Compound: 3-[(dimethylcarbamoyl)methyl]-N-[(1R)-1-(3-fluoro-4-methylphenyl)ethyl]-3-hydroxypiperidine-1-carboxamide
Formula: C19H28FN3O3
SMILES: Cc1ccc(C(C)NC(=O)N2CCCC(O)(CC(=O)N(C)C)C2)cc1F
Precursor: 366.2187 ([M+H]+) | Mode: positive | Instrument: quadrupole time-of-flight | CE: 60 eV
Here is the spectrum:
{"mz": 195.1132, "int": 3} / {"mz": 169.1341, "int": 2} / {"mz": 140.1075, "int": 3} / {"mz": 137.0765, "int": 6} / {"mz": 124.0762, "int": 6} / {"mz": 117.0702, "int": 5} / {"mz": 115.0546, "int": 9} / {"mz": 96.0813, "int": 100} / {"mz": 91.0548, "int": 4} / {"mz": 81.0580, "int": 4} / {"mz": 80.0501, "int": 3} / {"mz": 79.0553, "int": 3} / {"mz": 72.0453, "int": 8}.
